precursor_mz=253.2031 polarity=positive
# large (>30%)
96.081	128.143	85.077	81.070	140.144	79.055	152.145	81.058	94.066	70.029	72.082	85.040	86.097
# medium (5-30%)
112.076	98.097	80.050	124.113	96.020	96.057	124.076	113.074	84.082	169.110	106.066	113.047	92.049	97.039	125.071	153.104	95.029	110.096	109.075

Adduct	[M+H]+
Candidate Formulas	C10H25FN4O2 (-1.3 ppm), C13H24N4O (+3.2 ppm)
Formula	C13H24N4O
Smiles	CCCCN(CCCC)C(=O)c1cnnn1CC
Instrument	Bruker timsTOF Pro 2
Collision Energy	40 eV
